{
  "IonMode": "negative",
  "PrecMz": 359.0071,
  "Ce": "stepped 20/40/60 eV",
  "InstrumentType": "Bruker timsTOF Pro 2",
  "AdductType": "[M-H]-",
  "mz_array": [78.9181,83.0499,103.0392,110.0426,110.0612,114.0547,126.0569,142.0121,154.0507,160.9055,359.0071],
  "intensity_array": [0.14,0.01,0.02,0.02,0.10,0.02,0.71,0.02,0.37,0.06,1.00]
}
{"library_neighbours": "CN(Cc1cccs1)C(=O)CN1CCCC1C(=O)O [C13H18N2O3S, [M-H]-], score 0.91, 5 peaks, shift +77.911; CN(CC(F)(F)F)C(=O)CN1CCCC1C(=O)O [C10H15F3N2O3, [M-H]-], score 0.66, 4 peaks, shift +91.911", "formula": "C13H17BrN2O3S", "smiles": "CN(Cc1cc(Br)cs1)C(=O)CN1CCCC1C(=O)O", "name": "(2R)-1-({[(4-bromothiophen-2-yl)methyl](methyl)carbamoyl}methyl)pyrrolidine-2-carboxylic acid"}
